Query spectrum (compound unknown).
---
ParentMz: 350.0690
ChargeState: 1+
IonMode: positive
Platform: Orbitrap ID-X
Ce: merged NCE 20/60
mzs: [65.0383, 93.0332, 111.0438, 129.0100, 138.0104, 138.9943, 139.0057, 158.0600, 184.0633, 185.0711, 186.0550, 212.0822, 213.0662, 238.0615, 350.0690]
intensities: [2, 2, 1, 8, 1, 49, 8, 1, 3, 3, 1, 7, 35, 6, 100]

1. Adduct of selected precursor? [M+H]+
2. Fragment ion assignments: 238.0615 C13H8N3O2+, 212.0822 C12H10N3O+, 138.9943 C7H4ClO+
3. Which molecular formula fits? C19H12ClN3O2
4. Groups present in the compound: amide; benzene ring; pyridine; aryl chloride
5. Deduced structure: O=C(Nc1cncc(-c2nc3ccccc3o2)c1)c1cccc(Cl)c1
